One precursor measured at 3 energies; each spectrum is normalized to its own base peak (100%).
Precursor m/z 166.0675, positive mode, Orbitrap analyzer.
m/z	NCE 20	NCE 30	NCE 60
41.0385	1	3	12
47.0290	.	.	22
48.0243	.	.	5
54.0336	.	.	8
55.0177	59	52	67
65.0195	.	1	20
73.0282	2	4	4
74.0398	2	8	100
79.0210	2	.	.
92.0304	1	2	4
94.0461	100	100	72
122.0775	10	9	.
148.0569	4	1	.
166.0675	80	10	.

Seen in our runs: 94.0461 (C3H6F2N+) tops the low-energy scan, 74.0398 (C3H5FN+) tops the high-energy scan.
{"adduct": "[M+H]+", "fragments": "94.0461 C3H6F2N+, 74.0398 C3H5FN+, 65.0195 C2H3F2+, 55.0177 C3H3O+, 47.0290 C2H4F+, 41.0385 C3H5+", "formula": "C6H9F2NO2", "smiles": "C1C(C(=O)O)CN1CC(F)F"}
